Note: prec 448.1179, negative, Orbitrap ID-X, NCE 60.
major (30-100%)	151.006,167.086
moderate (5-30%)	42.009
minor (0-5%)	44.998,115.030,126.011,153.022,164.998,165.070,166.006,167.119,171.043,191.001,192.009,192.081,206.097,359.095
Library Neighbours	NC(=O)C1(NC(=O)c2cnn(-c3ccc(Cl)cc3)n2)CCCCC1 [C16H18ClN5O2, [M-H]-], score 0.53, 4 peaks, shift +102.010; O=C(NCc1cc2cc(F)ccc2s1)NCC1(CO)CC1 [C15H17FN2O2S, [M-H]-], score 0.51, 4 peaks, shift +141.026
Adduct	[M+HCOO]-
Candidate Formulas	C16H25ClF3NO3S (+0.3 ppm), C22H18ClN5O (-0.7 ppm), C13H24Cl2FN5O4 (+1.9 ppm), C12H21N9O3S2 (-2.9 ppm); 81 CHNOPSFCl formulas within 5 ppm
Formula	C22H18ClN5O
Groups	amide, benzene ring, aryl chloride
Smiles	O=C(NCc1nnnn1-c1ccc(Cl)cc1)C(c1ccccc1)c1ccccc1
